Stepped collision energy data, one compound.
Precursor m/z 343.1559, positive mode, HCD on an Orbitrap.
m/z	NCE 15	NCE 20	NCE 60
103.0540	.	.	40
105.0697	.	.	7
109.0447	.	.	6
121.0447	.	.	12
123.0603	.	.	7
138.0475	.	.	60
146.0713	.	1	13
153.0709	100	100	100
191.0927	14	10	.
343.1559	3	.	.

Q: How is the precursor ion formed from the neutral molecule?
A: [M+H]+
Q: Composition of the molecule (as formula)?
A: C18H19FN4O2
Q: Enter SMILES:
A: COc1ccc(C(C)NC(=O)Cn2nc(C)c3cccnc32)cc1F
